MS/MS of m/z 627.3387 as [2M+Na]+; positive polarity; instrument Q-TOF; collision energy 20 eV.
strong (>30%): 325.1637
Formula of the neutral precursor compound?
C16H22N4O2
Interpreted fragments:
325.1637 C16H22N4NaO2+
